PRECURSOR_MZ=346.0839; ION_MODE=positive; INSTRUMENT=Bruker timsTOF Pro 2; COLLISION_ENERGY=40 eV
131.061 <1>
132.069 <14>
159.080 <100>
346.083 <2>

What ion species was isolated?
[M+H]+
Elemental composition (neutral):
C14H14F3N3O2S
Calc. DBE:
8
functional_groups:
aniline nitrogen, sulfonamide, benzene ring, imidazole, trifluoromethyl
Inferred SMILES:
O=S(=O)(CC1(C(F)(F)F)CC1)Nc1cccc(-n2ccnc2)c1
